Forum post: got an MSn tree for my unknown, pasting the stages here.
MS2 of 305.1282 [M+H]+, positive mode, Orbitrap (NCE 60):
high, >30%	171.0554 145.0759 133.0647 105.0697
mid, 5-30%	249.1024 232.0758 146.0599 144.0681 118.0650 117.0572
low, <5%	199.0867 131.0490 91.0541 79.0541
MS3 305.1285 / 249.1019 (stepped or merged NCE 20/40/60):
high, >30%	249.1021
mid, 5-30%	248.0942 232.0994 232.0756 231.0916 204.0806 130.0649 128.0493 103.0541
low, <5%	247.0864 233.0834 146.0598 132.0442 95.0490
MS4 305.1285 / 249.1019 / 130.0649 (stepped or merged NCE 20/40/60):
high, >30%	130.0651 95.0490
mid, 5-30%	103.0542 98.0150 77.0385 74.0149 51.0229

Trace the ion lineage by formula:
C19H17N2O2+, minus C3H4O gives C16H13N2O+, minus C7H5NO gives C9H8N+
Question: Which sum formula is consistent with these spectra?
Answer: C19H16N2O2
Question: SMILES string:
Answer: O=C(Nc1cnc2ccccc2c1)C1CCOc2ccccc21
